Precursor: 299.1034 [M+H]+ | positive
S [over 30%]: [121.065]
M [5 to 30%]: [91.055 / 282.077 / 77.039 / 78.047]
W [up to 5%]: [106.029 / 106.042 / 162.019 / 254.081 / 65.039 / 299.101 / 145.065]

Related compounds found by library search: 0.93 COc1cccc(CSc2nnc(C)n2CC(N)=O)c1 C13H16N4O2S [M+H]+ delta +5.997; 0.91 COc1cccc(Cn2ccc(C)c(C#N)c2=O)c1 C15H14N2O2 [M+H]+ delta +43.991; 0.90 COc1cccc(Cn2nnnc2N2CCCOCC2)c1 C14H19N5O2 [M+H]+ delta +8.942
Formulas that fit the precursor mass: C9H20ClN4O3P (-0.1 ppm), C16H14N2O4 (+2.6 ppm), C13H18ClF3O2 (+4.6 ppm); 44 CHNOPSFCl formulas within 10 ppm
Chemical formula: C16H14N2O4
SMILES: COc1cccc(CNC(=O)c2ncoc2-c2ccco2)c1
Instrument: Bruker timsTOF Pro 2
Which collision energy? stepped 20/40/60 eV
Collision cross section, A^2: 166.2
